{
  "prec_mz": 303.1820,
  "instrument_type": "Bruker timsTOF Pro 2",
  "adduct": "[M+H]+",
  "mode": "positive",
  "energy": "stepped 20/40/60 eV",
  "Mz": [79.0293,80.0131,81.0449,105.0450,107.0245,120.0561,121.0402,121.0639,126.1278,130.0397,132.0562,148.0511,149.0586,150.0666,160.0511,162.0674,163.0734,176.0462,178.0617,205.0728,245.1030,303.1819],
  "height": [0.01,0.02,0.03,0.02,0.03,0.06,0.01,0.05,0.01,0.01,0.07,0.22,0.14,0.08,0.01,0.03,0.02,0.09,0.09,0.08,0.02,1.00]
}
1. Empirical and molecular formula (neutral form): C16H22N4O2
2. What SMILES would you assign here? CC(C)CC1CCN(C(=O)c2cc(=O)[nH]c3ncn(C)c23)C1
3. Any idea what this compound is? 1-methyl-7-[3-(2-methylpropyl)pyrrolidine-1-carbonyl]-1H,4H,5H-imidazo[4,5-b]pyridin-5-one
